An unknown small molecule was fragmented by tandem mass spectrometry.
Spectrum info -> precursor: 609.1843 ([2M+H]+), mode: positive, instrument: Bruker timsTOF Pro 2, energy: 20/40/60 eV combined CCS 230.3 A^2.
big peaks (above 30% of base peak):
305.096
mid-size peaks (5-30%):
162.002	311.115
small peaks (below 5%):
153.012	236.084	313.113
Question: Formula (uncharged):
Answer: C15H16N2O3S
Question: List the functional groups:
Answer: carboxylic acid; amide; benzene ring; piperidine; thiazole
Question: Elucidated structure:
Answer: O=C(O)CC1CCN(C(=O)c2ccc3ncsc3c2)CC1
